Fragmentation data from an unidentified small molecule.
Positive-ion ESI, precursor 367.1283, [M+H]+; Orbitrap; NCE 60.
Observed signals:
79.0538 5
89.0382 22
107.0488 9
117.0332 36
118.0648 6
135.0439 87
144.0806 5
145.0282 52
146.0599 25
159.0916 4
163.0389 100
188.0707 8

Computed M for [M+H]+: 367.1283 - 1.0073 = 366.1210
How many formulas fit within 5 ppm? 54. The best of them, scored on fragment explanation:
C15H19ClN6O3 +0.8 ppm, 100%
C14H19N6O4P +1.3 ppm, 100%
C20H18N2O5 -1.5 ppm, 100%
C13H15FN8O4 +2.7 ppm, 100%
Parsimony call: C20H18N2O5 (-1.5 ppm, RDBE 13) beats C15H19ClN6O3, which covers the fragments equally but needs more heteroatom kinds.
Working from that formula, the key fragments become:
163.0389 C9H7O3+, loss of C11H12N2O2; caffeoyl acylium
146.0599 C9H8NO+, loss of C11H11NO4
145.0282 C9H5O2+, loss of C11H14N2O3
135.0439 C8H7O2+, loss of C12H12N2O3
117.0332 C8H5O+, loss of C12H14N2O4
Matched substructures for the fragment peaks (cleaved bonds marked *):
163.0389 *C(=O)C=Cc1ccc(O)c(O)c1
135.0439 *C=Cc1ccc(O)c(O)c1
The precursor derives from N-Caffeoyltryptophan (C20H18N2O5), SMILES O=C(C=Cc1ccc(O)c(O)c1)NC(Cc1c[nH]c2ccccc12)C(=O)O.
Chemotaxonomic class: Organic acids and derivatives / Carboxylic acids and derivatives
Taxa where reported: Coffea canephora
